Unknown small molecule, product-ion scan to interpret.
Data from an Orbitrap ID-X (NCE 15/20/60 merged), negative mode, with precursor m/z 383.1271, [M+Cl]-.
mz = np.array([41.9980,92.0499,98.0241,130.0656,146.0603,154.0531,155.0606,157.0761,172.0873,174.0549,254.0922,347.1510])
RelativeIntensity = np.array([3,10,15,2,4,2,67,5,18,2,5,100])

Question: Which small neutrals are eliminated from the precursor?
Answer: ClH (hydrogen chloride) to 347.1510
Question: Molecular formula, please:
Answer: C20H20N4O2
Question: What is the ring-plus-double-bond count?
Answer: 13
Question: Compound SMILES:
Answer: Cc1[nH]c2ccccc2c1C=NNC(=O)CCC(=O)Nc1ccccc1
Question: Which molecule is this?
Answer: 4-{2-[(2-methyl-1H-indol-3-yl)methylene]hydrazino}-4-oxo-N-phenylbutanamide
